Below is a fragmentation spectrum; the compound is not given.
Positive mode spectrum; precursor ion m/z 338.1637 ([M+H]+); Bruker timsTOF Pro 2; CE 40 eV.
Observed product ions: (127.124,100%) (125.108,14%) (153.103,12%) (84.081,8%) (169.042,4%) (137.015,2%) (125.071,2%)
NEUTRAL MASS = 337.1557
PRECURSOR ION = C17H25ClN3O2+
FRAGMENTS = 169.042 C9H10ClO+, 153.103 C8H13N2O+, 127.124 C7H15N2+, 125.108 C7H13N2+, 84.081 C5H10N+
FORMULA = C17H24ClN3O2
RDBE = 7
GROUPS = methoxy; tertiary amine; urea; benzene ring; piperazine; pyrrolidine; aryl chloride
SMILES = COCC(NC(=O)N1CCN2CCCC2C1)c1ccc(Cl)cc1
